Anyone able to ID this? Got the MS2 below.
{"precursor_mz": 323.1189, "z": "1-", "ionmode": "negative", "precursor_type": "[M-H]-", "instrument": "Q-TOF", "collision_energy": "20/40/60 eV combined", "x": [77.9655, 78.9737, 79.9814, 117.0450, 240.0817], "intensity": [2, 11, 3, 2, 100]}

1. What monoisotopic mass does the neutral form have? 324.1256
2. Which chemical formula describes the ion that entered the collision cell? C14H19N4O3S-
3. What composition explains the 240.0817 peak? C10H14N3O2S-
4. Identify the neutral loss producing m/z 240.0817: C4H5NO
5. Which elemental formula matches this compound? C14H20N4O3S
6. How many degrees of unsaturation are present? 7
7. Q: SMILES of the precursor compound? NS(=O)(=O)c1ccccc1N1CCN(C(=O)NC2CC2)CC1
